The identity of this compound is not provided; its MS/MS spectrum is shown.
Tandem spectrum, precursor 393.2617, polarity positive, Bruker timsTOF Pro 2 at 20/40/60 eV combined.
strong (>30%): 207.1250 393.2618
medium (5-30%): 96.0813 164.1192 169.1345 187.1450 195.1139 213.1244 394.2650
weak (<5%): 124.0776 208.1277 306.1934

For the [M+H]+ case the neutral comes to 393.2617 - 1.0073 = 392.2544 Da.
Within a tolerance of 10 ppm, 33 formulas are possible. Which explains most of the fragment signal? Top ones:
C19H32N6O3 +2.1 ppm, 90%
C18H36N2O7 +5.5 ppm, 73%
C24H32N4O -8.1 ppm, 74%
m/z 187.1450 -> C9H19N2O2+ (from C19H32N6O3); no match within C24H32N4O.
C19H32N6O3 explains the most fragment signal, so it is taken as the formula (+2.1 ppm, 7 rings plus double bonds).
Here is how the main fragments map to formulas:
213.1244 C10H17N2O3+, loss of C9H16N4
207.1250 C10H15N4O+, loss of C9H18N2O2
187.1450 C9H19N2O2+, loss of C10H14N4O
169.1345 C9H17N2O+, loss of C10H16N4O2
96.0813 C6H10N+, loss of C13H23N5O3
Verdict: CC(C)c1nnc2n1CC(NC(=O)N1CCCC(O)(CC(=O)N(C)C)C1)CC2 (formula C19H32N6O3).
